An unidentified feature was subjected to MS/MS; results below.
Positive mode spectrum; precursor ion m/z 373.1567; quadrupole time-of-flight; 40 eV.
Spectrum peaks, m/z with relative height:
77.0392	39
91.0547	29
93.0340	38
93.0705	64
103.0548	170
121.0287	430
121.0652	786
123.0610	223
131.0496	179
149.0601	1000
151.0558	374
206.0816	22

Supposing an [M+H]+ ion, M works out to 373.1567 - 1.0073 = 372.1494 Da.
Elemental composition C20H21FN2O4 (+2.4 ppm, RDBE 11), picked from 96 formulas within 10 ppm.
Candidate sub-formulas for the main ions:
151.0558 C9H8FO+, loss of C11H14N2O3
149.0601 C9H9O2+, loss of C11H13FN2O2
123.0610 C8H8F+, loss of C12H14N2O4
121.0652 C8H9O+, loss of C12H13FN2O3
121.0287 C7H5O2+, loss of C13H17FN2O2
Substructures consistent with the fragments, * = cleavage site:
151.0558 *C1CCOc2c(F)cccc21
149.0601 *C(=O)c1ccccc1OCC
121.0652 *c1ccccc1OCC
121.0287 *Oc1ccccc1C(*)=O
We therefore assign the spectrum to O=C(CNC(=O)c1ccccc1OCC)NC1CCOc2c(F)cccc21, a compound of formula C20H21FN2O4.
